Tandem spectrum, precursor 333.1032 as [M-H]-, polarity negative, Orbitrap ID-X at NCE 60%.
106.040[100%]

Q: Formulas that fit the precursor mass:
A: C15H16ClFN6 (-1.3 ppm), C15H18N4O3S (+1.5 ppm), C11H17F2N6O2P (-4.2 ppm); 40 CHNOPSFCl formulas within 5 ppm
Q: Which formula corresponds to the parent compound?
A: C15H18N4O3S
Q: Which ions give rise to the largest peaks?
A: 106.040 C5H4N3-
Q: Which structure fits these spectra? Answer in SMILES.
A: CCOc1ccccc1S(=O)(=O)NCCn1ccn2nccc12
